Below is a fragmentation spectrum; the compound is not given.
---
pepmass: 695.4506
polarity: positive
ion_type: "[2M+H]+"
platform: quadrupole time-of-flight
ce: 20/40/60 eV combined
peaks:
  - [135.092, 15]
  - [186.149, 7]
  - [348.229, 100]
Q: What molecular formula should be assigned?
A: C19H29N3O3
Q: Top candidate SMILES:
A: CCOC(=O)C1(C(C)C)CCN(C(=O)C2CCCc3nn(C)cc32)C1
